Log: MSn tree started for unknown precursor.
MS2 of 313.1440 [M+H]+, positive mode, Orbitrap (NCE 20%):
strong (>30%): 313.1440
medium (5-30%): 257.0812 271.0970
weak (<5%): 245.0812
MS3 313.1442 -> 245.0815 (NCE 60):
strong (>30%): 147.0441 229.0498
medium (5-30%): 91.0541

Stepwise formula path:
C19H21O4+ -(C5H8)-> C14H13O4+
formula: C19H20O4
smiles: C=CC(C)(C)c1c2c(c(O)c3ccc(=O)oc13)C=CC(C)(C)O2
name: nor-Dentatin
reported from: Clausena excavata, Citrus trifoliata and 9 more
